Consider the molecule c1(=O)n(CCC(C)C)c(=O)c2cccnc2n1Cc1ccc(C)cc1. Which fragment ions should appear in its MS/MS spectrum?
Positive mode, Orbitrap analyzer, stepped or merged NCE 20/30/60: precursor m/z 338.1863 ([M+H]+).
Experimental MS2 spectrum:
STRONG: 105.0696 [C8H9+] | MEDIUM: 79.0538 [C6H7+]	151.0500	164.0453 [C7H6N3O2+]	234.1239 [C12H16N3O2+]	246.1239 [C13H16N3O2+]	338.1862 [C20H24N3O2+] | WEAK: 103.0538 [C8H7+]	133.0395	140.0703
